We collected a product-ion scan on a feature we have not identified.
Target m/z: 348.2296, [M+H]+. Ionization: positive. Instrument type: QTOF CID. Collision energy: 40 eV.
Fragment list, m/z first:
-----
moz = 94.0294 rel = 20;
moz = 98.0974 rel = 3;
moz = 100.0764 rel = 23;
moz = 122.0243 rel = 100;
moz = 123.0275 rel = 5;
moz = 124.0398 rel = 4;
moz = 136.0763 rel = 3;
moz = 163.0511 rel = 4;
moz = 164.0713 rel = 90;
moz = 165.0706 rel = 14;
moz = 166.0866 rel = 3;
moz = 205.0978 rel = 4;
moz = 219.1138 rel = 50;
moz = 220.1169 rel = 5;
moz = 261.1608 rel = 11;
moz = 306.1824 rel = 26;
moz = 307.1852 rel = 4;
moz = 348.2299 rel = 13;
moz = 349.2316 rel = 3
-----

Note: [M+H]+ assumed; M = 348.2296 - 1.0073 = 347.2223 Da.
Formula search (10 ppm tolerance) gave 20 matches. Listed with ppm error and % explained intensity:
C12H29N9OS +2.1 ppm, 34%
C19H29N3O3 +4.1 ppm, 91%
C9H27F2N9O3 +5.3 ppm, 24%
C14H30ClN7O +6.6 ppm, 58%
C13H30N7O2P +7.1 ppm, 17%
Since C19H29N3O3 explains more fragment intensity than any rival, it was chosen (+4.1 ppm, RDBE 7).
Breaking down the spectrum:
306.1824 C16H24N3O3+, loss of propene (C3H6)
261.1608 C15H21N2O2+, loss of morpholine (C4H9NO)
219.1138 C12H15N2O2+, loss of C7H15NO
164.0713 C9H10NO2+, loss of C10H20N2O
122.0243 C6H4NO2+, loss of C13H26N2O
100.0764 C5H10NO+, loss of C14H20N2O2; methylene-morpholinium
94.0294 C5H4NO+, loss of C14H26N2O2
Which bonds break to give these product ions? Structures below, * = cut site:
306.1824 *Oc1cncc(C(=O)N2CCCC(CN3CCOCC3)C2)c1
261.1608 *CC1CCCN(C(=O)c2cncc(OC(C)C)c2)C1
164.0713 *C(=O)c1cncc(OC(C)C)c1
122.0243 *Oc1cncc(C(*)=O)c1
Our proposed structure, CC(C)Oc1cncc(C(=O)N2CCCC(CN3CCOCC3)C2)c1, matches the formula C19H29N3O3.
